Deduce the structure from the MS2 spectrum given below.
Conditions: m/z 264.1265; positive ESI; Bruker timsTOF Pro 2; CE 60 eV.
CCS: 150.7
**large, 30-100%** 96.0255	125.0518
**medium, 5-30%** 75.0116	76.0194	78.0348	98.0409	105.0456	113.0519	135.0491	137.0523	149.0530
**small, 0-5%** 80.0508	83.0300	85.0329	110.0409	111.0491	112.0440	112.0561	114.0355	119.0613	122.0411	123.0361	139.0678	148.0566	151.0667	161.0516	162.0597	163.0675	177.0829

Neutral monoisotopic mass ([M+H]+): 264.1265 - 1.0073 = 263.1192 Da
My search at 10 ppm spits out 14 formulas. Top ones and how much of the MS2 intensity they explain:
C9H15F2N5O2 -0.6 ppm, 88%
C10H19FN3O2P -2.5 ppm, 88%
C12H14FN5O +3.7 ppm, 100%
C12H14FN5O (+3.7 ppm, RDBE 8) gives the best fit to the product ions.
Peak-by-peak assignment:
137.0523 C7H6FN2+, loss of C5H9N3O
135.0491 C8H6FN+, loss of C4H9N4O
125.0518 C6H6FN2+, loss of C6H9N3O
98.0409 C5H5FN+, loss of C7H10N4O
96.0255 C5H3FN+, loss of C7H12N4O
Fragment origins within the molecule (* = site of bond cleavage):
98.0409 *c1ncccc1F
96.0255 *c1ncccc1F
Verdict: OC1(Cn2ccnn2)CCN(c2ncccc2F)C1 (formula C12H14FN5O).
